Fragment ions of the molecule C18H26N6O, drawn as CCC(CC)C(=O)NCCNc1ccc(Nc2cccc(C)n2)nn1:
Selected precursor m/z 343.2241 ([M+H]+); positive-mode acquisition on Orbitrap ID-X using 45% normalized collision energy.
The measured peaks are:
228.124 100
142.122 65
185.082 44
245.151 43
202.108 35
71.085 19
100.112 15
343.223 7
325.213 6
43.054 4
44.049 3
72.081 2
